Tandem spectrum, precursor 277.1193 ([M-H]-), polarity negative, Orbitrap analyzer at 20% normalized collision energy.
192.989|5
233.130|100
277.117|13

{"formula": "C14H18N2O4", "fragments": "233.130 C13H17N2O2-", "groups": "carboxylic acid; amide; pyridine", "smiles": "CC1(C)CC(NC(=O)c2cccc(C(=O)O)n2)CCO1"}
